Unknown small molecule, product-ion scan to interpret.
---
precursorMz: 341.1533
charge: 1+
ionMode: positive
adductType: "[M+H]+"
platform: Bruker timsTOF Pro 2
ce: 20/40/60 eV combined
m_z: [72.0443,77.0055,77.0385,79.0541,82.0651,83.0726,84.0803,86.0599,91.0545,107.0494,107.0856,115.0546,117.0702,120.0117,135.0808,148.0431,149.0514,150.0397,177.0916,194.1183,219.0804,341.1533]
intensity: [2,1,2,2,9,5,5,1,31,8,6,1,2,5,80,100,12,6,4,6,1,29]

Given [M+H]+, one obtains M = 341.1533 - 1.0073 = 340.1460 Da.
Accurate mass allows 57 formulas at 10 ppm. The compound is C16H24N2O4S (+1.0 ppm, 6 rings plus double bonds).
Sub-formulas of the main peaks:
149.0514 C5H11NO2S+, loss of C11H14NO2
148.0431 C5H10NO2S+, loss of C11H15NO2
135.0808 C9H11O+, loss of C7H14N2O3S
91.0545 C7H7+, loss of C9H18N2O4S; benzyl/tropylium
82.0651 C5H8N+, loss of C11H17NO4S
Thus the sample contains N-[(2-ethoxyphenyl)methyl]-2-(4-methyl-1,1-dioxo-1lambda6-thiomorpholin-3-yl)acetamide (C16H24N2O4S), drawn as CCOc1ccccc1CNC(=O)CC1CS(=O)(=O)CCN1C.
Remember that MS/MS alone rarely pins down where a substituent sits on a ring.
